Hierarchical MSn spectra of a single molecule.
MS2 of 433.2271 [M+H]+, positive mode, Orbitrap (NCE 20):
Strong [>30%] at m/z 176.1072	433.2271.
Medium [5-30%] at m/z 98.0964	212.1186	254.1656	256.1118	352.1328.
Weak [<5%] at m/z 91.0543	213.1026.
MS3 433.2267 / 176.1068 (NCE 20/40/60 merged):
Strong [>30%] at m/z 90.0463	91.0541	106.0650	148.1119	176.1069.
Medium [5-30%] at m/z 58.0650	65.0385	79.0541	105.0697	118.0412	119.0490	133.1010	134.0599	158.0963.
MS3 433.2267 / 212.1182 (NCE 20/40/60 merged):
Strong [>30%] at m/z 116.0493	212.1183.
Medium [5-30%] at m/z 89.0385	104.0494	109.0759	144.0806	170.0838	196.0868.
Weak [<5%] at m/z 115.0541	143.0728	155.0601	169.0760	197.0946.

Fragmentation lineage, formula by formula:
C22H33N4O3S+, minus C11H19N3O2S gives C11H14NO+
C22H33N4O3S+, minus C9H19NO3S gives C13H14N3+
- What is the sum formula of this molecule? C22H32N4O3S
- Connectivity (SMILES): C1CN(S(=O)(=O)c2c(C)nn(Cc3ccc(C(=O)NC(C)C)cc3)c2C)CCC1C
- Identified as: 4-({3,5-DIMETHYL-4-[(4-METHYLPIPERIDIN-1-YL)SULFONYL]-1H-PYRAZOL-1-YL}METHYL)-N-(PROPAN-2-YL)BENZAMIDE
